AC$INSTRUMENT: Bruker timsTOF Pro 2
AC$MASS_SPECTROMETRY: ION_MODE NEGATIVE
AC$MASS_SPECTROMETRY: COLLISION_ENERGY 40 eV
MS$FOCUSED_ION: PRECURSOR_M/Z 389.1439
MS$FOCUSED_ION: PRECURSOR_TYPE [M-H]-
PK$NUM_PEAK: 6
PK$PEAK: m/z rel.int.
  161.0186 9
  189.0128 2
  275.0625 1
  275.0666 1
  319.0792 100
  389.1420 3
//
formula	C22H22N4OS
smiles	CN(Cc1ccc2nc(NC(=O)c3cn(C)c4ccccc34)sc2c1)C1CC1
